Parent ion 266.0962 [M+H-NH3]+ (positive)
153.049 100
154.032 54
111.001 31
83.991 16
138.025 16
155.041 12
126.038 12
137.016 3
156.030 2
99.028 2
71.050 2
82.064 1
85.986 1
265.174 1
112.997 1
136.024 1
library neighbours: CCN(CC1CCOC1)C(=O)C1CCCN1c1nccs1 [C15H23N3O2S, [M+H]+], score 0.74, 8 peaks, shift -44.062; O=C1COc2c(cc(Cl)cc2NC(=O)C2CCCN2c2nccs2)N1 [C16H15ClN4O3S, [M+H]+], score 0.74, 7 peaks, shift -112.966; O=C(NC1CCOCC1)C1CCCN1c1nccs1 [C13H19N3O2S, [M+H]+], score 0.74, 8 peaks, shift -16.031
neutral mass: 282.1150
candidate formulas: C12H18N4O2S (+1.5 ppm), C17H15FN2O (-4.9 ppm), C11H23ClN2O2S (-5.0 ppm), C9H16F2N4O4 (+5.4 ppm); 24 CHNOPSFCl formulas within 10 ppm
formula: C12H18N4O2S
rdbe: 6
smiles: CC(C)c1nc(C(=O)NC2CCN(C(N)=O)C2)cs1
instrument: Bruker timsTOF Pro 2
collision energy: 40 eV
ccs: 159.1
